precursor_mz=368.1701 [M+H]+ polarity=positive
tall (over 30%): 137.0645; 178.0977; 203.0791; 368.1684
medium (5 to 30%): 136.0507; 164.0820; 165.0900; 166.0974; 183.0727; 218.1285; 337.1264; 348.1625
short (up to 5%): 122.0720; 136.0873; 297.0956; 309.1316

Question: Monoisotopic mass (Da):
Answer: 367.1620
Question: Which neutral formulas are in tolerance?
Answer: C14H30ClN5S2 (-0.8 ppm), C17H20F3N5O (+2.3 ppm), C16H28ClF2N3S (-8.8 ppm); 57 CHNOPSFCl formulas within 10 ppm
Question: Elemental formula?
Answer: C17H20F3N5O
Question: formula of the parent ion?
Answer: C17H21F3N5O+
Question: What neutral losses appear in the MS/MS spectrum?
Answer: FH (hydrogen fluoride) to 348.1625, CH5N (methylamine) to 337.1264
Question: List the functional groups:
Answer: imidazole, trifluoromethyl
Question: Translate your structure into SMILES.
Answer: C1Cc2nc(C(F)(F)F)cn2CC1CN(C)c1nccn(C2CC2)c1=O
Question: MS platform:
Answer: Bruker timsTOF Pro 2
Question: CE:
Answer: 40 eV
Question: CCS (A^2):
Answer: 176.8
